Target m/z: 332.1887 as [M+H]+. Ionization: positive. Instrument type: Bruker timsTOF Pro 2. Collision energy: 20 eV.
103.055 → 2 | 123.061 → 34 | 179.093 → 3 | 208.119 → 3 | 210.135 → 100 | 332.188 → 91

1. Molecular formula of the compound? C17H22FN5O
2. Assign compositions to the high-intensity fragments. 210.135 C9H16N5O+, 208.119 C9H14N5O+, 179.093 C8H11N4O+, 123.061 C8H8F+
3. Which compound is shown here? 3-{1-[1-(2-fluorophenyl)ethyl]piperidin-4-yl}-N-methyl-1H-1,2,4-triazole-5-carboxamide
4. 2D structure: CNC(=O)c1nc(C2CCN(C(C)c3ccccc3F)CC2)n[nH]1
